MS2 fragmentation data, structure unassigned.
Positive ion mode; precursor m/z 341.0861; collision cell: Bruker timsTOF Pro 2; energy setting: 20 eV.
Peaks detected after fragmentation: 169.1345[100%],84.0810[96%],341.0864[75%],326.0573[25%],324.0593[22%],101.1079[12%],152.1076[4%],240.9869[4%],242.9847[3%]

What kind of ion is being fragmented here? [M+H]+. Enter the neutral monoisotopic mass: 340.0786. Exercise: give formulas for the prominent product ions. 324.0593 C15H19BrNO2+; 240.9869 C10H10BrO2+; 169.1345 C9H17N2O+; 152.1076 C9H14NO+; 101.1079 C5H13N2+; 84.0810 C5H10N+. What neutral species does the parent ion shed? H3N (ammonia) to 324.0593. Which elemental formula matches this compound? C15H21BrN2O2. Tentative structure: NC1CCCN(C(=O)CCCOc2ccccc2Br)C1.
